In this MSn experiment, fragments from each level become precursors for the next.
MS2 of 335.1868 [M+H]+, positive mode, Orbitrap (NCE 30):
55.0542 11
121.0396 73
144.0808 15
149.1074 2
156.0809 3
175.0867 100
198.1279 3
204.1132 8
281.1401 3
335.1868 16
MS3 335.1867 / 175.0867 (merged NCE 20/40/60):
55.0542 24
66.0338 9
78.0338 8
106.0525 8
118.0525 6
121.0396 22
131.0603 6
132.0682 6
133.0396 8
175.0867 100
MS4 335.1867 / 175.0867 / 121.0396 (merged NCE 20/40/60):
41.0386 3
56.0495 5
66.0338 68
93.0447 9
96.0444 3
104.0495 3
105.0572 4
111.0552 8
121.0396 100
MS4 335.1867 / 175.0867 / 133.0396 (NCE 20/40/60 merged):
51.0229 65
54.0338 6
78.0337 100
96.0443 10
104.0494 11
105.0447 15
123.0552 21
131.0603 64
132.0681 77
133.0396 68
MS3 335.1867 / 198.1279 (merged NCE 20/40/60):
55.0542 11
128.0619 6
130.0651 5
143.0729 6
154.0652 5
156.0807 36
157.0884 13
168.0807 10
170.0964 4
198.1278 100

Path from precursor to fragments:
C20H23N4O+, minus C10H12N2 gives C10H11N2O+, minus C4H6 gives C6H5N2O+
C20H23N4O+, minus C10H12N2 gives C10H11N2O+, minus C3H6 gives C7H5N2O+
Question: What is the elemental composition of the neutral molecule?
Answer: C20H22N4O
Question: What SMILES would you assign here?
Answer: c1cccc2[nH]cc(CCNC(=O)c3ccc(NCC4CC4)nc3)c12
